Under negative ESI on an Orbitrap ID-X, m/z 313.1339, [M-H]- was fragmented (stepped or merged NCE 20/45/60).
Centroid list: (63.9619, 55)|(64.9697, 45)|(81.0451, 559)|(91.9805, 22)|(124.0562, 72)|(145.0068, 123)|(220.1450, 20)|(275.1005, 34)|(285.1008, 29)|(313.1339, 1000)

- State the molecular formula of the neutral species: C13H22N4O3S
- Proposed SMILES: Cn1cc(S(=O)(=O)NCC2(N3CCOCC3)CCC2)cn1
